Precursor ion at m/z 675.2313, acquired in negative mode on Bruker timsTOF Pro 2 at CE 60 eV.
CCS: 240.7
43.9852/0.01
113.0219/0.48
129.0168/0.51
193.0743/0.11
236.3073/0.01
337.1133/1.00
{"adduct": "[2M-H]-", "formula": "C15H16F2N4O3", "groups": "amide; methoxy; benzene ring; aryl fluoride", "smiles": "COc1c(F)ccc(F)c1C(=O)NCC1CCOC1c1ncn[nH]1", "name": "3,6-difluoro-2-methoxy-N-{[(2S,3S)-2-(1H-1,2,4-triazol-5-yl)oxolan-3-yl]methyl}benzamide"}
